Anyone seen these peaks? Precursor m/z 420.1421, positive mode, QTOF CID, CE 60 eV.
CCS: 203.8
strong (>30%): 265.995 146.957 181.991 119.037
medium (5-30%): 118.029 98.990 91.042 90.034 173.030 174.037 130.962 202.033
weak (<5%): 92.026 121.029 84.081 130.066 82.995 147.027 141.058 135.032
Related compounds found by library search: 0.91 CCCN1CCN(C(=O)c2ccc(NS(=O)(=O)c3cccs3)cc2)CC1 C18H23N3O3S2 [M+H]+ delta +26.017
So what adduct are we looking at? [M+H]+
Molecular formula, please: C20H25N3O3S2
Deduce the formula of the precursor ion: C20H26N3O3S2+
Which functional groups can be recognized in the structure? amide; tertiary amine; aniline nitrogen; sulfonamide; benzene ring; piperidine; pyrrolidine
Structural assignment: O=C(c1ccc(NS(=O)(=O)c2cccs2)cc1)N1CCC(N2CCCC2)CC1
